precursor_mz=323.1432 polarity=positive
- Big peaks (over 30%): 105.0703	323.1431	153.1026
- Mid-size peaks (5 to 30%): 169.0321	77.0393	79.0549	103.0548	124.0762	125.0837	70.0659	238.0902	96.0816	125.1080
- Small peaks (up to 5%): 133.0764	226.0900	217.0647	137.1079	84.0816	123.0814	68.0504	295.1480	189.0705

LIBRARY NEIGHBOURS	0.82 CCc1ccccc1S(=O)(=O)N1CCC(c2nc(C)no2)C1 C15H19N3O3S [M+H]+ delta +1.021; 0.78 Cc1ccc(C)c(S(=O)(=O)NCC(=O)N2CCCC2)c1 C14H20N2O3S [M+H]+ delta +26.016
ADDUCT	[M+H]+
CANDIDATE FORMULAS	C10H21F3N2O6 (+2.3 ppm), C16H22N2O3S (+2.5 ppm), C21H22OS (-10.0 ppm); 45 CHNOPSFCl formulas within 10 ppm
FORMULA	C16H22N2O3S
SMILES	C=CCN1CCC(N(C)S(=O)(=O)c2ccc(C)c(C)c2)C1=O
INSTRUMENT	Bruker timsTOF Pro 2
COLLISION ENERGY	20/40/60 eV combined
CCS	175.2
